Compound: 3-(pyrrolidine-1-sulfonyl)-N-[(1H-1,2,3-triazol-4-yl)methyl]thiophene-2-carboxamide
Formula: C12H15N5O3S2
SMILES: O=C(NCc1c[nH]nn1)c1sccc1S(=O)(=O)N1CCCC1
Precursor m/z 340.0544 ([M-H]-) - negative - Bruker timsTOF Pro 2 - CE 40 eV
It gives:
[82.997, 65%] [C4H3S-] | [123.032, 59%] [C4H3N4O-] | [146.958, 100%] [C4H3O2S2-] | [152.054, 4%]
